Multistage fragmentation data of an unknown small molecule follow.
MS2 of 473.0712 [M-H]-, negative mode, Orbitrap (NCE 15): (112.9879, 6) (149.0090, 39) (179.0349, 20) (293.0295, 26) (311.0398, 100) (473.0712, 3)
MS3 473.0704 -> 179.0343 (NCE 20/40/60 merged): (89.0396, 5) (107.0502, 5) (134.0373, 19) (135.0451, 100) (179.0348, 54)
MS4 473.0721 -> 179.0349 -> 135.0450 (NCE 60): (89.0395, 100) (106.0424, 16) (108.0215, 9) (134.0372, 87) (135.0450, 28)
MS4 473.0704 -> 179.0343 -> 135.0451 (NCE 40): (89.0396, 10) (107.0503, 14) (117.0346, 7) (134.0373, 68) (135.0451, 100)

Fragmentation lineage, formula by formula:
C22H17O12- -(C13H10O8)-> C9H7O4- -(CO2)-> C8H7O2-
C22H17O12- -(C13H10O8)-> C9H7O4- -(CO2)-> C8H7O2-
- Write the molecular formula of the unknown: C22H18O12
- Biosynthetic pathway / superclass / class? Shikimates and Phenylpropanoids / Phenylpropanoids (C6-C3)
- Putative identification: Chicoric acid
- Translate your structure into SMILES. O=C(C=Cc1ccc(O)c(O)c1)OC(C(=O)O)C(OC(=O)C=Cc1ccc(O)c(O)c1)C(=O)O
